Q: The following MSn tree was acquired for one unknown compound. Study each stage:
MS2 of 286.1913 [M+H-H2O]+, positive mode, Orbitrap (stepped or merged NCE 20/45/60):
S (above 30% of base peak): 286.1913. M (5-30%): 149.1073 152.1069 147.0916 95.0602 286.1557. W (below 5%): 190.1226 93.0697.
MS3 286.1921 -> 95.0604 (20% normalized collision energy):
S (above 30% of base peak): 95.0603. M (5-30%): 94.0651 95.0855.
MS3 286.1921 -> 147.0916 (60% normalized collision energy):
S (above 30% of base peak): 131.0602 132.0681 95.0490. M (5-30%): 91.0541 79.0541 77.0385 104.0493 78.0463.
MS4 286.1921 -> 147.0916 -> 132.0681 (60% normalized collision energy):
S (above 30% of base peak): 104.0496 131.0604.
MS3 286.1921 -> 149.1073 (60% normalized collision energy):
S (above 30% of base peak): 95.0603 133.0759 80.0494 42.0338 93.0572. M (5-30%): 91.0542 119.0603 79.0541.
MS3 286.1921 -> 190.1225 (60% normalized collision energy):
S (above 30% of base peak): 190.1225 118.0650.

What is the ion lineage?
C17H24N3O+ -(C12H17NO)-> C5H7N2+
C17H24N3O+ -(C8H13NO)-> C9H11N2+ -(CH3)-> C8H8N2+
C17H24N3O+ -(C8H11NO)-> C9H13N2+
C17H24N3O+ -(C5H8N2)-> C12H16NO+
Q: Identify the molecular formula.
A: C17H25N3O2
Q: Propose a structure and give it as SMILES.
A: Cn1nccc1C1OCCC1CN1CC2CC3CC2C1C3O
